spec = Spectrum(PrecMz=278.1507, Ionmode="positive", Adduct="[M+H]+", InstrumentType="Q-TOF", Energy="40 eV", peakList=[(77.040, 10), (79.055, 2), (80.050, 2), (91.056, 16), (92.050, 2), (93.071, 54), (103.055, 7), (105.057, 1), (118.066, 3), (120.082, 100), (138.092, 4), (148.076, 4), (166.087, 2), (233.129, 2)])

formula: C14H19N3O3
rdbe: 7
groups: amide; alcohol; pyridine; pyrrolidine
smiles: CC(C)c1cccc(C(=O)N2CCC(O)(C(N)=O)C2)n1
